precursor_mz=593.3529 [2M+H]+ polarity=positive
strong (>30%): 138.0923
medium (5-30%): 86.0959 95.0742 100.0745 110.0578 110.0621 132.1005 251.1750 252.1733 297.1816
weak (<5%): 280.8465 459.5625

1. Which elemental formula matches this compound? C15H24N2O4
2. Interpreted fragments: 297.1816 C15H25N2O4+; 251.1750 C14H23N2O2+; 138.0923 C8H12NO+; 132.1005 C6H14NO2+; 100.0745 C5H10NO+; 95.0742 C6H9N+; 86.0959 C5H12N+
3. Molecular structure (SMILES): CCC(C)C(NC(=O)C(C)Cc1c(C)noc1C)C(=O)O
4. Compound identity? (2S,3S)-2-{2-[(3,5-dimethyl-1,2-oxazol-4-yl)methyl]propanamido}-3-methylpentanoic acid
5. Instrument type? Bruker timsTOF Pro 2
6. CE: 60 eV
7. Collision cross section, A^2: 236.6
